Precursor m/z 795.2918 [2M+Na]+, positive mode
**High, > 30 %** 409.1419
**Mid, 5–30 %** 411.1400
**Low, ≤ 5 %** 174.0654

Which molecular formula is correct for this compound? C20H23ClN4O2. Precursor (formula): C40H46Cl2N8NaO4+. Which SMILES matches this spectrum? Cc1ccc(Cl)cc1C(=O)N1CCCC(n2ncc(N3CCC3)cc2=O)C1. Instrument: Bruker timsTOF Pro 2. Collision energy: 60 eV. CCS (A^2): 280.6.
